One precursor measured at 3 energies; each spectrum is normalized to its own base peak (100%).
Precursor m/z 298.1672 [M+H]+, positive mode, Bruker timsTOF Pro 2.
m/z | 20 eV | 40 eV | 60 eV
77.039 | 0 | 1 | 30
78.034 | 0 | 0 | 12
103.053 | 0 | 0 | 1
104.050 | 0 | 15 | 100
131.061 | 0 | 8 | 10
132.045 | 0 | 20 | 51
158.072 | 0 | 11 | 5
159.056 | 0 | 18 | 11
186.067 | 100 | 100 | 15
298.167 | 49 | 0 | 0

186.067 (C10H8N3O+) dominates at low energy and 104.050 (C7H6N+) at high energy.
- Annotate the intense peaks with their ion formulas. 186.067 C10H8N3O+, 158.072 C9H8N3+, 132.045 C8H6NO+, 104.050 C7H6N+, 78.034 C5H4N+, 77.039 C6H5+
- Anyone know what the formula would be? C16H19N5O
- Molecular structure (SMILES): Cc1cc(-n2cncn2)ccc1C(=O)N1CCC2CNCC21
